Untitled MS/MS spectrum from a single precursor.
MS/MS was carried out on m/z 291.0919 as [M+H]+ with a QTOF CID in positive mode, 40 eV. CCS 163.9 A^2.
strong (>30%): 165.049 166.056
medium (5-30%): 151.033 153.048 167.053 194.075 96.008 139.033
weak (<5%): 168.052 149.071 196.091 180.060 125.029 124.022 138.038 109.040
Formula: C13H14N4O2S
Smiles: Cc1cn2c(CN(C)C(=O)c3ccon3)c(C)nc2s1
